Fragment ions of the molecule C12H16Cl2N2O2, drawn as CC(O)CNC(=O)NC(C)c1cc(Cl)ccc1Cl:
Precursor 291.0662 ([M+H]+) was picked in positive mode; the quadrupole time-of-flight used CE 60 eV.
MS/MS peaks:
74.016 = 6% [C6H2+]; 75.024 = 16% [C6H3+]; 76.031 = 2% [C6H4+]; 101.040 = 70% [C8H5+]; 102.047 = 100% [C8H6+]; 111.001 = 4% [C6H4Cl+]; 137.016 = 38% [C8H6Cl+]; 172.993 = 7% [C8H7Cl2+]
